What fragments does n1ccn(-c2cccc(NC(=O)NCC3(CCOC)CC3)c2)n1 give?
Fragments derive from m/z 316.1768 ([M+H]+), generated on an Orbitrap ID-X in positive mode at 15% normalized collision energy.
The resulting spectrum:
(98.0964 | 100)
(161.0823 | 86)
(284.1513 | 27)
(130.1227 | 23)
(316.1771 | 22)
(204.0883 | 20)
(95.0855 | 18)
(113.0961 | 17)
(81.0698 | 12)
(69.0698 | 6)
(159.0553 | 5)
(187.0616 | 4)
(71.0490 | 3)
(124.0758 | 3)
(133.0761 | 2)
(238.1421 | 2)
